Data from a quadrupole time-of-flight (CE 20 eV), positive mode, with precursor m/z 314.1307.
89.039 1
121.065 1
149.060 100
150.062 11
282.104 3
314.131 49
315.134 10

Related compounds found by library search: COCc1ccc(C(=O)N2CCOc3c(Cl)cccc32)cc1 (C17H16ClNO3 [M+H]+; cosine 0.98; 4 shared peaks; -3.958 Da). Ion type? [M+H]+. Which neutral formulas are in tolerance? C17H16FN3O2 (+2.5 ppm), C14H20ClF4N (+4.4 ppm), C12H19N5O3S (+8.2 ppm), C15H24NO2PS (-9.9 ppm); 36 CHNOPSFCl formulas within 10 ppm. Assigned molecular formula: C17H16FN3O2. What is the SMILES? COCc1cccc(C(=O)NCc2nc3cc(F)ccc3[nH]2)c1. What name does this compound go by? N-[(5-fluoro-1H-1,3-benzodiazol-2-yl)methyl]-3-(methoxymethyl)benzamide.
